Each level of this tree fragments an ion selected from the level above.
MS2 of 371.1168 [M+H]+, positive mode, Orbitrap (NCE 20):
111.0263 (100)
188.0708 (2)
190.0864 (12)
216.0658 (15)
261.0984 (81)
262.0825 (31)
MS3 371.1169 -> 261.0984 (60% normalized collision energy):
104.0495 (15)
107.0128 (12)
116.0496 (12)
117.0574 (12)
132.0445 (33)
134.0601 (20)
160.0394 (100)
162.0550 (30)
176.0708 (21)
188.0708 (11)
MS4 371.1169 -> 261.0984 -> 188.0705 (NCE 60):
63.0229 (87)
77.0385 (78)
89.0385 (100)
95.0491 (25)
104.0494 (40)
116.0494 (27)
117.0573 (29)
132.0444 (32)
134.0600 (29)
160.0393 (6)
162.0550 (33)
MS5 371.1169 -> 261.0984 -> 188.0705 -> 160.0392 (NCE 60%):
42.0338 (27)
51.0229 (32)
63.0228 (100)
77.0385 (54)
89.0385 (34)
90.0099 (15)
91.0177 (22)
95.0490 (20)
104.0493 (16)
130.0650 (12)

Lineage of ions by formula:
C18H19N4O3S+ -(C6H6S)-> C12H13N4O3+
Q: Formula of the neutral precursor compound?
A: C18H18N4O3S
Q: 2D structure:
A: c1sccc1C(C)NC(=O)c1nnn(-c2ccc3c(c2)OCCO3)c1C
